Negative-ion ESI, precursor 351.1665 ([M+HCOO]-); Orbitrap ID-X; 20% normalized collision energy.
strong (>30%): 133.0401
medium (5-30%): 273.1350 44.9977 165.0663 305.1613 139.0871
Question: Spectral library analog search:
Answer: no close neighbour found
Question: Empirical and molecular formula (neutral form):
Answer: C15H22N4O3
Question: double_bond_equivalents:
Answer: 7
Question: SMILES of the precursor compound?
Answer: CNC1(CNC(=O)Nc2cccc(NC(=O)OC)c2)CCC1
